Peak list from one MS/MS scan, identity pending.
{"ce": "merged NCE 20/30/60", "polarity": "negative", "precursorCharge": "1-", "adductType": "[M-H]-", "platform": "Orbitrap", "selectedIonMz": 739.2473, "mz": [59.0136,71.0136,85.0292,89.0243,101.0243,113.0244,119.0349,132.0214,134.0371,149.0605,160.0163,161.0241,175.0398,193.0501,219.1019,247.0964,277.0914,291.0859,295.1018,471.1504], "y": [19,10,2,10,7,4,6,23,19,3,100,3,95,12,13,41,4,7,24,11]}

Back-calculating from [M-H]-, 739.2473 + 1.0073 yields a neutral mass of 740.2546 Da.
Accurate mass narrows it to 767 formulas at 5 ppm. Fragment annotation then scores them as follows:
C37H34F6N6O4 0.0 ppm, 100%
C26H42F2N10O9S2 0.0 ppm, 100%
C38H41N6O6PS 0.0 ppm, 100%
C41H38F2N2O9 +0.1 ppm, 100%
C34H44O18 +2.4 ppm, 100%
Rather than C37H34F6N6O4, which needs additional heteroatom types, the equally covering C34H44O18 is selected (+2.4 ppm, RDBE 13).
Subformula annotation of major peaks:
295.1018 C11H19O9-, loss of C23H24O9
247.0964 C14H15O4-, loss of C20H28O14
175.0398 C10H7O3-, loss of C24H36O15
160.0163 C9H4O3-, loss of C25H39O15
134.0371 C8H6O2-, loss of C26H37O16
132.0214 C8H4O2-, loss of C26H39O16
59.0136 C2H3O2-, loss of C32H40O16; acetate or sugar cross-ring ion
Explained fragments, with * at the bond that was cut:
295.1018 *OC(=O)C(OC1OC(CO)C(O)C(O)C1O)C(C)(C)O*
247.0964 *C(*)C(C)(C)OC(=O)C=Cc1ccc(O)c(OC)c1
175.0398 *C(=O)C=Cc1ccc(O)c(OC)c1
The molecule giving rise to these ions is COc1cc(C=CC(=O)OC(C)(C)C(OC2OC(CO)C(O)C(O)C2O)C(=O)OCc2ccc(OC3OC(CO)C(O)C(O)C3O)cc2)ccc1O (C34H44O18).
What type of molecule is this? Carbohydrates and carbohydrate conjugates
